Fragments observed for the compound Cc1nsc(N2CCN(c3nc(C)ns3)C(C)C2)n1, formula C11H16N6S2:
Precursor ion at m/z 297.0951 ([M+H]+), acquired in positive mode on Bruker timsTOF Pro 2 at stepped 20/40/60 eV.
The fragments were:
strong (>30%): 297.096 [C11H17N6S2+]
medium (5-30%): 74.006 101.017 [C3H5N2S+] 115.033 141.049 [C6H9N2S+] 142.044 [C5H8N3S+] 156.060 [C6H10N3S+] 182.076 [C8H12N3S+]
Collision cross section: 167.6
